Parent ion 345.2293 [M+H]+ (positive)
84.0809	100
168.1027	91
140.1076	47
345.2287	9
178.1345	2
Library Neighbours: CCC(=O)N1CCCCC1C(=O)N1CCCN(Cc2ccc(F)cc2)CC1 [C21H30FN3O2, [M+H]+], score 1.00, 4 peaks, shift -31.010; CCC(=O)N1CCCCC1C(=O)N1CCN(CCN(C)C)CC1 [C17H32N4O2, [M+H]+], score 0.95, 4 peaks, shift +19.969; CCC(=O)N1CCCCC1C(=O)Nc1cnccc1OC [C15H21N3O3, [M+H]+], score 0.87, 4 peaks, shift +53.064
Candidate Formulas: C11H30ClFN8O (+1.5 ppm), C19H28N4O2 (+2.3 ppm), C24H28N2 (-9.4 ppm); 22 CHNOPSFCl formulas within 10 ppm
Formula: C19H28N4O2
Rdbe: 8
Smiles: CCC(=O)N1CCCCC1C(=O)N1CCCN(c2ccccn2)CC1
Name: 1-{2-[4-(pyridin-2-yl)-1,4-diazepane-1-carbonyl]piperidin-1-yl}propan-1-one
Instrument: Bruker timsTOF Pro 2
Collision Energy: stepped 20/40/60 eV
Ccs: 175.1
